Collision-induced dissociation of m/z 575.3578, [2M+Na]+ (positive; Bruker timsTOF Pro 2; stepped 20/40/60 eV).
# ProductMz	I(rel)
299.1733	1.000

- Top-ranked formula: C16H24N2O2
- Proposed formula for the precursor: C32H48N4NaO4+
